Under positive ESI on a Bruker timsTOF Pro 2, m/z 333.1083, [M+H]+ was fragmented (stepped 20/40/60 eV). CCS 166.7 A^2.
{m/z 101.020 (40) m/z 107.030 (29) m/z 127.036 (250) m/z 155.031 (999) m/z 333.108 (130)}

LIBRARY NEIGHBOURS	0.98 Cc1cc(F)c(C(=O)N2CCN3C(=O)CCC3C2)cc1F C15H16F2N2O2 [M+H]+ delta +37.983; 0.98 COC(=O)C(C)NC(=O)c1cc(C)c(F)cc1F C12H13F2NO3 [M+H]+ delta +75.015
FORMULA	C14H18F2N2O3S
FRAGMENTS	155.031 C8H5F2O+, 127.036 C7H5F2+
RDBE	6
SMILES	Cc1cc(C(=O)N2CCN(S(C)(=O)=O)C(C)C2)c(F)cc1F
NAME	(2S)-4-(2,4-difluoro-5-methylbenzoyl)-1-methanesulfonyl-2-methylpiperazine
